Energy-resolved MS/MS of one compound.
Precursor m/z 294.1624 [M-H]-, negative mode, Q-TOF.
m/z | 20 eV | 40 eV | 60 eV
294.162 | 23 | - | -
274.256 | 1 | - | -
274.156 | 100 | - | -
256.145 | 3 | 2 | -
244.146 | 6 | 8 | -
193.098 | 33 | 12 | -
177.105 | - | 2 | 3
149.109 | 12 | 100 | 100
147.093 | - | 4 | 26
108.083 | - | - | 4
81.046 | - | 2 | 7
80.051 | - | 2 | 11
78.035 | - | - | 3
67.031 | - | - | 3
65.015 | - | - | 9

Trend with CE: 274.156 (C15H20N3O2-) dominant early, 149.109 (C9H13N2-) dominant late.
Which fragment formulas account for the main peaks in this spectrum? 274.156 C15H20N3O2-, 193.098 C10H13N2O2-, 149.109 C9H13N2-, 147.093 C9H11N2-, 80.051 C5H6N-. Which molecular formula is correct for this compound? C15H22FN3O2. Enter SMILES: O=C(c1cc(C2CCCCC2)n[nH]1)N1CC(F)CC1CO.
